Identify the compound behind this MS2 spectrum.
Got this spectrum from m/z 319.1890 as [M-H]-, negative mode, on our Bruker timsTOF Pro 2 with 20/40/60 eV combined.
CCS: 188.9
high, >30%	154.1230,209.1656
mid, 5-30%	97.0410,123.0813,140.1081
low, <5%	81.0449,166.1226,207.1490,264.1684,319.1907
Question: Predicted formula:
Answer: C15H24N6O2
Question: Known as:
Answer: 1-[4-(2-cyclohexylacetyl)piperazin-1-yl]-2-(1H-1,2,3,4-tetrazol-1-yl)ethan-1-one
Question: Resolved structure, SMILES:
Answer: C1CCCC(CC(=O)N2CCN(C(=O)Cn3cnnn3)CC2)C1
